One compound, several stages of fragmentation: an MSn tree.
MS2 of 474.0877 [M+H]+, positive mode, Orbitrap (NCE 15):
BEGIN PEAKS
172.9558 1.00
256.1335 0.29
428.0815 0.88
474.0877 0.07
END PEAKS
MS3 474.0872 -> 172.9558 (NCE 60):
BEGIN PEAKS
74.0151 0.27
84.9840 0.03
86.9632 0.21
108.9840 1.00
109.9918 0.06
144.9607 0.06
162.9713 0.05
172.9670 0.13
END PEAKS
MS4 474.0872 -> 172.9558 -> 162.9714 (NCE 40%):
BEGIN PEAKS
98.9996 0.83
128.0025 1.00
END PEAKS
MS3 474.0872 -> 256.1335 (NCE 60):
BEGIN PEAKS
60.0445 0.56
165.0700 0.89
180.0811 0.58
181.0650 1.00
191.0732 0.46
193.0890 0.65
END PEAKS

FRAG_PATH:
C24H22Cl2NO5+ -(C17H19NO4)-> C7H3Cl2O+
C24H22Cl2NO5+ -(C8H4Cl2O3)-> C16H18NO2+
Formula	C24H21Cl2NO5
Class	Amino acids, peptides, and analogues
Smiles	COc1cccc(OC)c1-c1ccc(CC(NC(=O)c2c(Cl)cccc2Cl)C(=O)O)cc1
